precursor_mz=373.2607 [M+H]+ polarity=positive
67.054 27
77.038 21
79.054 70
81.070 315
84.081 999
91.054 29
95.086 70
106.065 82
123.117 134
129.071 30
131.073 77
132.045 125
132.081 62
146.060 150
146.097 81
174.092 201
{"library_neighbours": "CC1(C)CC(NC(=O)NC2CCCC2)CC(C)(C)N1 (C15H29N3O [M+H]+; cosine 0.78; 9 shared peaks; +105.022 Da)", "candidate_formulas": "C13H34ClFN8O (+1.6 ppm), C19H37N2O3P (-2.0 ppm), C12H34FN8O2P (+2.1 ppm), C21H32N4O2 (+2.4 ppm); 24 CHNOPSFCl formulas within 10 ppm", "formula": "C21H32N4O2", "fragments": "174.092 C11H12NO+, 84.081 C5H10N+, 81.070 C6H9+", "diagnostic_ions": "84.081 = tetrahydropyridinium (piperidine type)", "groups": "amide, secondary amine, urea, benzene ring, piperidine", "smiles": "CC1(C)CC(NC(=O)NCc2cccc(NC(=O)C3CC3)c2)CC(C)(C)N1", "instrument": "Bruker timsTOF Pro 2", "collision_energy": "60 eV", "ccs": "184.7"}
